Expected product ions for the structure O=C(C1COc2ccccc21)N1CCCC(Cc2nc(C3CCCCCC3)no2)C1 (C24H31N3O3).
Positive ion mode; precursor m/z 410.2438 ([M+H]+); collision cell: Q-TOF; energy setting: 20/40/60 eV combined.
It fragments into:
large (> 30 %)	410.2450 [C24H32N3O3+]	126.0919 [C7H12NO+]	139.1236 [C8H15N2+]	119.0497 [C8H7O+]	91.0546 [C7H7+]
medium (5–30 %)	264.2074 [C15H26N3O+]
small (≤ 5 %)	108.0813 [C7H10N+]	83.0495 [C5H7O+]
Collision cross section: 200.1
